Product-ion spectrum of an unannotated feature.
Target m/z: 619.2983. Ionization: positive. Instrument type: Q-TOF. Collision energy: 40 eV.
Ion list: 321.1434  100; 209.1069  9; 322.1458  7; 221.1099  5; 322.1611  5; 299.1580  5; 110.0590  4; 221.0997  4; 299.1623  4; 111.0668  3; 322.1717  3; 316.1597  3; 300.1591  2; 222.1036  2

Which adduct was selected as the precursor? [2M+Na]+. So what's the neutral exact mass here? 298.1542. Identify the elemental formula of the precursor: C30H36N12NaO2+. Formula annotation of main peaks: 321.1434 C15H18N6NaO+. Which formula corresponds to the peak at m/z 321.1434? C15H18N6NaO+. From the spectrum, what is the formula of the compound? C15H18N6O. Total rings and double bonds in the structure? 10. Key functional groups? alcohol, aniline nitrogen, benzene ring, pyrazole. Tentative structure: CCn1cc(CNc2ccc(-n3cc(CO)nn3)cc2)cn1.
